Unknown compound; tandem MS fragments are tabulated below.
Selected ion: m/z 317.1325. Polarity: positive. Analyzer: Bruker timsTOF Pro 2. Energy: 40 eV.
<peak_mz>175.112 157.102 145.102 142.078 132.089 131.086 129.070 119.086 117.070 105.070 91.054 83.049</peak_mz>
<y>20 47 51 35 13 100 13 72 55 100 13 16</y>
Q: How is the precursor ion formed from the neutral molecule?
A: [M+H]+
Q: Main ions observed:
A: 145.102 C11H13+; 131.086 C10H11+; 119.086 C9H11+; 117.070 C9H9+; 105.070 C8H9+
Q: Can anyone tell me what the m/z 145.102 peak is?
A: C11H13+
Q: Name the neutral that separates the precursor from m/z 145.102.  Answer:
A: C6H8N2O2S
Q: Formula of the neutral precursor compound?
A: C17H20N2O2S
Q: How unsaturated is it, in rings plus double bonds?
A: 9
Q: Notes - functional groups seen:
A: amide; benzene ring; thiazole
Q: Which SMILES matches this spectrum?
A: Cc1ccccc1C1(C(=O)NCc2nccs2)CCOCC1
